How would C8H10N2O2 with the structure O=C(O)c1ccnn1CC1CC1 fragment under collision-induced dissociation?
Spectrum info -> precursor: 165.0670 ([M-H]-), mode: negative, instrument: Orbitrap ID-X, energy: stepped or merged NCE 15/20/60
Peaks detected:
41.998:2 | 67.030:100 | 94.066:24 | 121.077:27 | 165.067:19
